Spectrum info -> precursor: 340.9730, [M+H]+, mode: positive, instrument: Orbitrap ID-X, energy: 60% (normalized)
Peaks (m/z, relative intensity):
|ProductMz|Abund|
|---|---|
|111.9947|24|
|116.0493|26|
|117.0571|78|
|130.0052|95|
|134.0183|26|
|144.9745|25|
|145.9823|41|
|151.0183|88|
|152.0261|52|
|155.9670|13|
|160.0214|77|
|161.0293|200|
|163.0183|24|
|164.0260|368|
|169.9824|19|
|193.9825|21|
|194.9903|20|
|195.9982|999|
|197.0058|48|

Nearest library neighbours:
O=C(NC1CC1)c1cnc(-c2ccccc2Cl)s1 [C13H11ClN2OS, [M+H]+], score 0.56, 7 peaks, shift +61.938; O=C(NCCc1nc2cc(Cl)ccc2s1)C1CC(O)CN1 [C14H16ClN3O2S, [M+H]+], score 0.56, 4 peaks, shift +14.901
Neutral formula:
C14H10Cl2N2S2
Give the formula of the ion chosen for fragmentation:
C14H11Cl2N2S2+
Give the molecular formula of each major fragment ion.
197.0058 C9H8ClNS+, 195.9982 C9H7ClNS+, 161.0293 C9H7NS+, 160.0214 C9H6NS+, 145.9823 C5H5ClNS+
Rings/DBs:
10
Putative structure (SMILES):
Clc1ccc(SCC#CCSc2ccc(Cl)cn2)nc1
